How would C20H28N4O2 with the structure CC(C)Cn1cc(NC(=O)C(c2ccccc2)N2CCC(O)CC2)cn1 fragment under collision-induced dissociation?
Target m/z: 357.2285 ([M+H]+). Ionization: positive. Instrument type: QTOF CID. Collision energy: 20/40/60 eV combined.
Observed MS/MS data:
- strong, > 30 %: 190.1234 [C12H16NO+]; 228.1506 [C14H18N3+]; 357.2288 [C20H29N4O2+]
- medium, 5–30 %: 91.0544 [C7H7+]; 94.0405 [C4H4N3+]; 172.0876 [C10H10N3+]; 200.0825 [C11H10N3O+]; 256.1453 [C15H18N3O+]
- weak, ≤ 5 %: 102.0917 [C5H12NO+]; 118.0655 [C8H8N+]; 122.0353 [C5H4N3O+]; 145.0766 [C9H9N2+]; 150.1030 [C8H12N3+]; 157.0767 [C10H9N2+]
CCS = 198.1
